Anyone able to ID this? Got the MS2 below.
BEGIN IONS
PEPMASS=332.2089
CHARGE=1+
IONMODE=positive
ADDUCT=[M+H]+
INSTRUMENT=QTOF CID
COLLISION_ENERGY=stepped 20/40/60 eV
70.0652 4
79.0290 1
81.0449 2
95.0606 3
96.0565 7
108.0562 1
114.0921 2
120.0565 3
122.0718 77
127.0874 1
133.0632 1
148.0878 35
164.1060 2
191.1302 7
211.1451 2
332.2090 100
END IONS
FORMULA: C17H25N5O2
SMILES: O=C1C(N2CCN(c3cccnn3)CC2)CCN1C1CCOCC1
